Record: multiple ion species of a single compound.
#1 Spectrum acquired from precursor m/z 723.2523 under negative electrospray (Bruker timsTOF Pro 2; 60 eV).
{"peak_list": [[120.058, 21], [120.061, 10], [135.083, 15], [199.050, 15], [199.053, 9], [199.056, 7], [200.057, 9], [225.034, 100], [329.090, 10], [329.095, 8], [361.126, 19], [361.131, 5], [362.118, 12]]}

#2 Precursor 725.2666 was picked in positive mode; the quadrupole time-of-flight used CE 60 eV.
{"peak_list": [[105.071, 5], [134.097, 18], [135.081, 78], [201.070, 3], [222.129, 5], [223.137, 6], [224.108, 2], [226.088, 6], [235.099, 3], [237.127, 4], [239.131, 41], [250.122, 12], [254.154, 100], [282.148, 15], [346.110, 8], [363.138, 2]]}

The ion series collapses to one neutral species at 362.1298 from 723.2523 as [2M-H]-, 362.1297 from 725.2666 as [2M+H]+.
Composition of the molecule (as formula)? C18H22N2O4S. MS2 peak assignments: from the [2M-H]- precursor, 225.034 C9H9N2O3S-, 199.053 C8H11N2O2S-, 135.083 C9H11O-. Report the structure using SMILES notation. COc1ccc(C)cc1CC(=O)Nc1cc(S(N)(=O)=O)cc(C)c1C.
